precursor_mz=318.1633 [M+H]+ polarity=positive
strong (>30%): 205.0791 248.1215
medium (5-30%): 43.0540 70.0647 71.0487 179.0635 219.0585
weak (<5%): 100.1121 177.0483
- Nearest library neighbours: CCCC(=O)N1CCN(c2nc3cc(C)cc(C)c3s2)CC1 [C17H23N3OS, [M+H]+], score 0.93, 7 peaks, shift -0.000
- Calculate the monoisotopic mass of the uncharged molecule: 317.1562
- Possible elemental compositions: C17H23N3OS (-0.5 ppm), C11H26Cl2FN5 (+3.4 ppm), C19H24ClNO (+4.4 ppm), C12H18F3N7 (-4.9 ppm); 15 CHNOPSFCl formulas within 5 ppm
- Which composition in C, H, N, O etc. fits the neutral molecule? C17H23N3OS
- Annotated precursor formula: C17H24N3OS+
- Exercise: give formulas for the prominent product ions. 248.1215 C13H18N3S+, 100.1121 C6H14N+, 71.0487 C4H7O+, 70.0647 C4H8N+, 43.0540 C3H7+
- Structural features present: tertiary amine; piperidine; thiophene; pyrimidine
- Which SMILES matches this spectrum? CCc1cnc(OC2CCN(Cc3sccc3C)CC2)nc1
- MS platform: Orbitrap ID-X
- Collision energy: NCE 45
